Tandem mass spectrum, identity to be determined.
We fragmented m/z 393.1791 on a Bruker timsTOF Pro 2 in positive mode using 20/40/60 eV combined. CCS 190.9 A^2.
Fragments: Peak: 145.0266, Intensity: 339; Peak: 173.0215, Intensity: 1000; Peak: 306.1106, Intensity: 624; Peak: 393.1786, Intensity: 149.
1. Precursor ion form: [M+H]+
2. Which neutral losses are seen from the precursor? C4H9NO (morpholine) to 306.1106
3. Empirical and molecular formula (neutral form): C21H23F3N2O2
4. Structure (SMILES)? CC(NC(=O)c1cccc(C(F)(F)F)c1)C(c1ccccc1)N1CCOCC1
